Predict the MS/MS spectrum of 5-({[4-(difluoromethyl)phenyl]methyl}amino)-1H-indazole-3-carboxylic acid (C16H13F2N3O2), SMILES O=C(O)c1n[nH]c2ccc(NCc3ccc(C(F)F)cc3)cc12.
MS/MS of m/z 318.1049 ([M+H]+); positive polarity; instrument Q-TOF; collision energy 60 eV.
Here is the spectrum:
high, above 30% of base peak: 91.054; 141.051
mid, 5-30%: 101.039; 103.041; 105.045; 121.045; 132.056; 133.063
Ion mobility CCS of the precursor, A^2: 177.9
